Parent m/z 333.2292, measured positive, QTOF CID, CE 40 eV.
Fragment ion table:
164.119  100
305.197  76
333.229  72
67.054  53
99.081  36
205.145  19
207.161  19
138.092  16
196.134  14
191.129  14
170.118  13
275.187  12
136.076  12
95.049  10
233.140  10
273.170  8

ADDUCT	[M+H]+
FORMULA	C18H28N4O2
SMILES	COCC1(C(=O)N2CCn3c(C4CCCC4)nnc3C2C)CCC1
